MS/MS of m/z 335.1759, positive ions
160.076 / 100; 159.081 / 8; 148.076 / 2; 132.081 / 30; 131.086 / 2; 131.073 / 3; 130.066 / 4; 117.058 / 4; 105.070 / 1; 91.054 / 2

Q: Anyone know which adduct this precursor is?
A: [M+H]+
Q: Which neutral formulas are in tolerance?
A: C21H22N2O2 (+1.5 ppm), C10H24F2N4O6 (+6.7 ppm), C14H27FN4S2 (+7.5 ppm); 39 CHNOPSFCl formulas within 10 ppm
Q: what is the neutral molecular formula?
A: C21H22N2O2
Q: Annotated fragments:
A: 160.076 C10H10NO+; 159.081 C11H11O+; 132.081 C9H10N+; 130.066 C9H8N+; 117.058 C8H7N+
Q: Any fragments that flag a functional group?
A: 91.054 = benzyl/tropylium
Q: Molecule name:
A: N-[(1-methyl-2-oxo-2,3-dihydro-1H-indol-5-yl)methyl]-5,6,7,8-tetrahydronaphthalene-1-carboxamide
Q: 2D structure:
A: CN1C(=O)Cc2cc(CNC(=O)c3cccc4c3CCCC4)ccc21
Q: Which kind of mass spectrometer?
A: Bruker timsTOF Pro 2
Q: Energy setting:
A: 20/40/60 eV combined
Q: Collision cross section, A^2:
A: 189.7
